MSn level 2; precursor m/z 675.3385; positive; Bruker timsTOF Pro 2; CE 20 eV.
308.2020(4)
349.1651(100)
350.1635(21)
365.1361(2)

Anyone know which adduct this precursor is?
[2M+Na]+
Suggest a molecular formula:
C18H22N4O2
